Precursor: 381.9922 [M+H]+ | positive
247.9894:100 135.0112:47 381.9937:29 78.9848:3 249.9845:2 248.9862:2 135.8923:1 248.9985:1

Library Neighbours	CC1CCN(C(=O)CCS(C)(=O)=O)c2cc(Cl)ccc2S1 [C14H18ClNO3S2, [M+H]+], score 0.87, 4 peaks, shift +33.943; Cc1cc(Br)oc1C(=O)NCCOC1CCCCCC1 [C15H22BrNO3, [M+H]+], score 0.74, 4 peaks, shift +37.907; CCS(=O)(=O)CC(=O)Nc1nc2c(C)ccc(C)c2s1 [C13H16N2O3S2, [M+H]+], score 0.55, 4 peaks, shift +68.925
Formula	C13H14BrF2NO3S
Fragments	247.9894 C9H9BrF2N+; 135.0112 C4H7O3S+
Rdbe	6
Smiles	N1(C(=O)C(C)S(C)(=O)=O)CCCc2c(Br)c(F)cc(F)c21
Instrument	Bruker timsTOF Pro 2
Collision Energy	20 eV
Ccs	167.3
